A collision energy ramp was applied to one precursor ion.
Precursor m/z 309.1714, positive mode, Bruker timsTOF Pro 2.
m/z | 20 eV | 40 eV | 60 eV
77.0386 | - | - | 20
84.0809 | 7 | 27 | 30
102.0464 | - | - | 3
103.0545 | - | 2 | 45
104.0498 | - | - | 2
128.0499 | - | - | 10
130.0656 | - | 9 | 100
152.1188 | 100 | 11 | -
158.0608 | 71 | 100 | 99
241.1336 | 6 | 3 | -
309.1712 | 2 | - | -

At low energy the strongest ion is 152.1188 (C8H14N3+), but at high energy 130.0656 (C9H8N+) outgrows it.
{"adduct": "[M+H]+", "fragments": "158.0608 C10H8NO+; 152.1188 C8H14N3+; 130.0656 C9H8N+; 128.0499 C9H6N+; 84.0809 C5H10N+; 77.0386 C6H5+", "formula": "C18H20N4O", "smiles": "Cc1[nH]c2ccccc2c1C(=O)N1CCCC1Cn1cccn1", "name": "2-methyl-3-{2-[(1H-pyrazol-1-yl)methyl]pyrrolidine-1-carbonyl}-1H-indole"}
